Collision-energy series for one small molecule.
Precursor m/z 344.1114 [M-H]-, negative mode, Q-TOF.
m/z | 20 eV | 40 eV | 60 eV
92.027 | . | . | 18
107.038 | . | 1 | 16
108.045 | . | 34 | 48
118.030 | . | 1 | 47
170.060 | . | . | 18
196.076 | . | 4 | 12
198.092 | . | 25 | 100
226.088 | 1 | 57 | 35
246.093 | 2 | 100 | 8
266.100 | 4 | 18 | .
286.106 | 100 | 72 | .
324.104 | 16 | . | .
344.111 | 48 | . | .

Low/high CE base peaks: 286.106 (C14H15F3NO2-) / 198.092 (C13H12NO-).
fragments	324.104 C16H16F2NO4-, 286.106 C14H15F3NO2-, 266.100 C14H14F2NO2-, 246.093 C14H13FNO2-, 226.088 C14H12NO2-, 198.092 C13H12NO-, 196.076 C13H10NO-, 170.060 C11H8NO-
formula	C16H18F3NO4
smiles	O=C(O)COc1cccc(NC(=O)C2CCCCC2C(F)(F)F)c1
